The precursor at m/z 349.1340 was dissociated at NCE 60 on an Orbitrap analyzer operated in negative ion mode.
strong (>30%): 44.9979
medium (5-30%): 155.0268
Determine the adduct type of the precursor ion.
[M+HCOO]-
Formula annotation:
C15H20N4OS
Any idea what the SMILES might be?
O=C(NCc1cccs1)N1CCC(Cn2ccnc2)CC1
